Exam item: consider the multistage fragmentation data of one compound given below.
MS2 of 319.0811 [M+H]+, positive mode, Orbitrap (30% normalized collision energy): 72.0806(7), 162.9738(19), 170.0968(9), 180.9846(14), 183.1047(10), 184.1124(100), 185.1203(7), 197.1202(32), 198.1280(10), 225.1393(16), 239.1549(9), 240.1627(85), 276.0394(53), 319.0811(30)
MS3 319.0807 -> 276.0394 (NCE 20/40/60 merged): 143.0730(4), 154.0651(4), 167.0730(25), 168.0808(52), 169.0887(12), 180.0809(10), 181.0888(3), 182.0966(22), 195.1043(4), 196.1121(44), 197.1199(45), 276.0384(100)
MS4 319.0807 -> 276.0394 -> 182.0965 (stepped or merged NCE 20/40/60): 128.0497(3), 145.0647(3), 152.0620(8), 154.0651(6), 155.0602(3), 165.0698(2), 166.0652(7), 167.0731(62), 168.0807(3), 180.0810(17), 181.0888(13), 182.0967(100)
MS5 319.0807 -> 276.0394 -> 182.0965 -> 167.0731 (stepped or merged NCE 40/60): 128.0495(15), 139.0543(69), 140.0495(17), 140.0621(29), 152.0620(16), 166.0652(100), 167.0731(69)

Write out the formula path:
C16H20BrN2+ -(C2H5N)-> C14H15BrN+ -(CH3Br)-> C13H12N+ -(CH3)-> C12H9N+
Proposed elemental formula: C16H19BrN2. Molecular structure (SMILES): CCN1CCn2c3c(c4cc(Br)ccc42)CCCC31. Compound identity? Antidepressant agent 1.
